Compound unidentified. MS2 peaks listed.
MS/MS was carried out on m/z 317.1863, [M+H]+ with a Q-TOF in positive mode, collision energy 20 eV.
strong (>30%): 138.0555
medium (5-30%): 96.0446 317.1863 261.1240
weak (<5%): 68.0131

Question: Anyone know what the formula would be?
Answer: C18H24N2O3
Question: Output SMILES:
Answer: CCc1noc(C)c1C(=O)Nc1cc(C(C)(C)C)ccc1OC
